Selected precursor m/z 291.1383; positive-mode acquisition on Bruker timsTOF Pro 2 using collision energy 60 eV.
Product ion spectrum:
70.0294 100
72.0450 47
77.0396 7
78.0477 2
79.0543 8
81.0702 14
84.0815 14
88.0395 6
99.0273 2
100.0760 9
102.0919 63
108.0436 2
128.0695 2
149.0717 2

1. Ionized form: [M+H]+
2. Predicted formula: C12H22N2O4S
3. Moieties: urea, morpholine
4. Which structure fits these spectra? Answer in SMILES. CC1COCCN1C(=O)NCC1CCCCS1(=O)=O
